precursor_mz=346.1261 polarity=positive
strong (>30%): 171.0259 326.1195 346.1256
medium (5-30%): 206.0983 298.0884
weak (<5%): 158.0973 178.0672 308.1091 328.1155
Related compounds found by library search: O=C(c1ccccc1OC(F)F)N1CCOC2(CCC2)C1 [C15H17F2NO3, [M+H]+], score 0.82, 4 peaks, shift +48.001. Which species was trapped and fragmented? [M+H]+. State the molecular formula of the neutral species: C19H17F2NO3. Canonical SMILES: O=C(c1ccccc1OC(F)F)N1CCC2(C1)OCc1ccccc12. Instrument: Bruker timsTOF Pro 2. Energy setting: 20 eV.
